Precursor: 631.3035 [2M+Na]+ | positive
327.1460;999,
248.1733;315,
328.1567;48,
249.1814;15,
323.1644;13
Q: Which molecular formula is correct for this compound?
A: C12H24N4O3S
Q: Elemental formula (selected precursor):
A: C24H48N8NaO6S2+
Q: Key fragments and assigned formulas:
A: 327.1460 C12H24N4NaO3S+, 248.1733 C12H23N3NaO+
Q: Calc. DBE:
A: 3
Q: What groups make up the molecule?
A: amide, tertiary amine, sulfonamide, piperidine, piperazine
Q: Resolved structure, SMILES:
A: CC1CN(C)CCN1C(=O)C1CCN(S(N)(=O)=O)CC1
Q: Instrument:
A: Bruker timsTOF Pro 2
Q: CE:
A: stepped 20/40/60 eV
Q: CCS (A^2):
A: 245.9
